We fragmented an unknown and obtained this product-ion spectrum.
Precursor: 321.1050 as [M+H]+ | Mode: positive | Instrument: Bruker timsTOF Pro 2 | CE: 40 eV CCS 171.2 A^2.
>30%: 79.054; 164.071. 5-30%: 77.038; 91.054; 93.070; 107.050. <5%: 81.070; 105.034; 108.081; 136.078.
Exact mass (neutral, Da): 320.0972. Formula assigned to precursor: C16H15F2N2O3+. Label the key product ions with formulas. 107.050 C7H7O+, 93.070 C7H9+, 91.054 C7H7+, 79.054 C6H7+, 77.038 C6H5+. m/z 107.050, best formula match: C7H7O+. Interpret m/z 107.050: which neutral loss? C9H8F2N2O2. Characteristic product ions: 77.038 = phenyl. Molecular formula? C16H14F2N2O3. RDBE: 10. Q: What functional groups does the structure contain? amide; imide; benzene ring; aryl fluoride. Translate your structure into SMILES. O=C(CN1C(=O)C2CC=CCC2C1=O)Nc1cc(F)ccc1F. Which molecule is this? N-(2,5-difluorophenyl)-2-(1,3-dioxo-2,3,3a,4,7,7a-hexahydro-1H-isoindol-2-yl)acetamide.
